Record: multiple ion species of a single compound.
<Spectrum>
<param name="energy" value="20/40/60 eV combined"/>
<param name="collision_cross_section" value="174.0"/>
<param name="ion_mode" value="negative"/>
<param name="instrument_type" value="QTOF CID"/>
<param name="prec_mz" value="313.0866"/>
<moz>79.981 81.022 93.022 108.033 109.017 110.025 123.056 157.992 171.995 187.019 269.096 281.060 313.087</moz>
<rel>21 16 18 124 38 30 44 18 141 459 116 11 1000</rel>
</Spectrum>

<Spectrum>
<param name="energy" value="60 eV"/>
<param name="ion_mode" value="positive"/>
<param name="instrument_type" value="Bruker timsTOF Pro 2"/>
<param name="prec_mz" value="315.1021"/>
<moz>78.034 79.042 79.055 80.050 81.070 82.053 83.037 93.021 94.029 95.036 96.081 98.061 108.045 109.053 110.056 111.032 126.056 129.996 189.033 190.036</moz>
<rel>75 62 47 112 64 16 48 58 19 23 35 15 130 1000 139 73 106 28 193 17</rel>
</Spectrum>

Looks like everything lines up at 314.0939 from 313.0866 as [M-H]-; 314.0948 from 315.1021 as [M+H]+ neutral.
- Chemical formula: C13H18N2O5S
- Assign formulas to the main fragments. from the [M-H]- precursor, 269.096 C12H17N2O3S-; 187.019 C6H7N2O3S-; 171.995 C5H4N2O3S-
- Identify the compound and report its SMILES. C1CCC(NS(=O)(=O)c2cncc(OC)c2)CC1C(=O)O
